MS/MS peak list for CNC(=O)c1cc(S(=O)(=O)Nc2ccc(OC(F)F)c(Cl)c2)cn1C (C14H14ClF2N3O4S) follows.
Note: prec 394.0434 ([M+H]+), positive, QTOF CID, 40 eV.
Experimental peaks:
96.045(19.0),
107.036(90.3),
120.068(7.7),
138.078(26.2),
142.006(26.8),
153.066(34.2),
172.007(100.0),
184.040(14.5),
185.072(8.6),
186.079(13.2),
201.033(31.8) "C7H9N2O3S+",
247.051(46.4),
313.004(79.5) "C12H10ClN2O4S+"
